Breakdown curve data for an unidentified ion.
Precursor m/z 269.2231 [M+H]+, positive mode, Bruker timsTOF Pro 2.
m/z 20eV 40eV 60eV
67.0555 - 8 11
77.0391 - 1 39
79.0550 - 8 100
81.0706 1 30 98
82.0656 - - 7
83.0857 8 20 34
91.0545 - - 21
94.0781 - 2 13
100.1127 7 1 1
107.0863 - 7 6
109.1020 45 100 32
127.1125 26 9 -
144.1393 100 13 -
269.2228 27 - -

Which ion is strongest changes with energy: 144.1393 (C8H18NO+) at the low end, 79.0550 (C6H7+) at the high end.
FRAGMENTS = 144.1393 C8H18NO+, 127.1125 C8H15O+, 109.1020 C8H13+, 94.0781 C7H10+, 91.0545 C7H7+, 83.0857 C6H11+, 81.0706 C6H9+, 79.0550 C6H7+
FORMULA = C15H28N2O2
SMILES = CC(C)C1OCCC1CNC(=O)NC(CC)CC=C
